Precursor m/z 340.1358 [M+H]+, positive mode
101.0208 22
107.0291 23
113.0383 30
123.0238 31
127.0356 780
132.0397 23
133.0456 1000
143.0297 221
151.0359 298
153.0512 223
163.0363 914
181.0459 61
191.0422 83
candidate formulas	C12H25N3O4S2 (-0.4 ppm), C17H19F2NO4 (+0.9 ppm), C20H21NO2S (-2.3 ppm), C11H23FN5O2PS (-2.6 ppm), C10H22N5O6P (-6.6 ppm); 54 CHNOPSFCl formulas within 10 ppm
formula	C17H19F2NO4
smiles	O=C(O)CN(C(=O)C1CC1c1ccc(F)c(F)c1)C1CCOCC1
instrument	Bruker timsTOF Pro 2
collision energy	60 eV
ccs	176.8
